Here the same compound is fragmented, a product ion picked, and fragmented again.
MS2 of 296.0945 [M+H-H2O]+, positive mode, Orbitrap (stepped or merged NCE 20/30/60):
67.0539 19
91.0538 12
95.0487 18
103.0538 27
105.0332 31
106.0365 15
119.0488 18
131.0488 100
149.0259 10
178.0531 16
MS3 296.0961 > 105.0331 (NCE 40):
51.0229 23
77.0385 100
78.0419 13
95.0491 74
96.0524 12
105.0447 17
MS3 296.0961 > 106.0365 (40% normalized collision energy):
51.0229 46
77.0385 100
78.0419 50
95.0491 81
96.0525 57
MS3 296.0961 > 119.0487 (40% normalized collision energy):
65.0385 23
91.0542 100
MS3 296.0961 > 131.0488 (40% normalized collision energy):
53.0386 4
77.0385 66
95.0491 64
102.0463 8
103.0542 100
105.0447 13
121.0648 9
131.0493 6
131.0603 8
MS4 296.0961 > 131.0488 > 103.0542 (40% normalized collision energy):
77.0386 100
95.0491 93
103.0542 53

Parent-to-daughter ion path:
C14H18NO4S+ -(C7H13NO3S)-> C7H5O+
C14H18NO4S+ -(C6H11NO3S)-> C8H7O+
C14H18NO4S+ -(C5H11NO3S)-> C9H7O+ -(CO)-> C8H7+
What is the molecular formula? C14H19NO5S
What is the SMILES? O=C(O)c1ccc(CCNS(=O)(=O)CC2CCCO2)cc1
